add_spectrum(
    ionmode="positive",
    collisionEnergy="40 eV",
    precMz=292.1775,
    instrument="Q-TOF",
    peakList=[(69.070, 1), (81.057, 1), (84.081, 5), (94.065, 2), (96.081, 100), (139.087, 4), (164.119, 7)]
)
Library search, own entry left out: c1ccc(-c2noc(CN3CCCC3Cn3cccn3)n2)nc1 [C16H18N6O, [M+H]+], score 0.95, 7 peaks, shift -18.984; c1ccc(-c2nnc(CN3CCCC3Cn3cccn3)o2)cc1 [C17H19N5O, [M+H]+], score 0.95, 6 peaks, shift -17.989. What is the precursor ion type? [M+H]+. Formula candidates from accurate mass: C14H21N5O2 (+2.4 ppm), C13H26ClN3O2 (-3.9 ppm), C9H21F4N5O (+6.9 ppm); 9 CHNOPSFCl formulas within 10 ppm. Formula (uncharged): C14H21N5O2. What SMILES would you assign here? COCCc1noc(CN2CCCC2Cn2cccn2)n1.
